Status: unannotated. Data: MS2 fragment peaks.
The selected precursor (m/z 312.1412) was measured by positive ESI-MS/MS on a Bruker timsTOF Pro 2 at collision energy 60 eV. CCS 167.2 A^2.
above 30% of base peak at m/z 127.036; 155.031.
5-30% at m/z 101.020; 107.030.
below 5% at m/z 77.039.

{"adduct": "[M+H]+", "precursor_ion": "C16H20F2NO3+", "formula": "C16H19F2NO3", "rdbe": "7", "groups": "carboxylic acid; amide; benzene ring; piperidine; aryl fluoride", "name": "3-[1-(2,5-difluoro-4-methylbenzoyl)piperidin-2-yl]propanoic acid", "smiles": "Cc1cc(F)c(C(=O)N2CCCCC2CCC(=O)O)cc1F"}
